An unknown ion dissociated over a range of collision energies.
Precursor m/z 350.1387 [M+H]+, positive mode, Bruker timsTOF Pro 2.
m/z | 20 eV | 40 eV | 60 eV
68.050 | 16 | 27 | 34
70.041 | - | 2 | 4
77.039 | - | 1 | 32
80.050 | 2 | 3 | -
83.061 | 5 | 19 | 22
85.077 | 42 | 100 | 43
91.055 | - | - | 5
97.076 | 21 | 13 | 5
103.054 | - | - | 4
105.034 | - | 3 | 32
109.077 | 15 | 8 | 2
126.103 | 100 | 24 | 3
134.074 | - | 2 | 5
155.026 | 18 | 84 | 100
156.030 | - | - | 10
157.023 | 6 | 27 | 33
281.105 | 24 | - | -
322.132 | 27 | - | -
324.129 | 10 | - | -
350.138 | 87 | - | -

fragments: 281.105 C14H18ClN2O2+, 155.026 C8H8ClO+, 109.077 C6H9N2+, 105.034 C7H5O+, 97.076 C5H9N2+, 85.077 C4H9N2+, 83.061 C4H7N2+, 77.039 C6H5+
formula: C16H20ClN5O2
smiles: COc1ccc(CCC(=O)N2CC(N)C(n3ccnn3)C2)cc1Cl
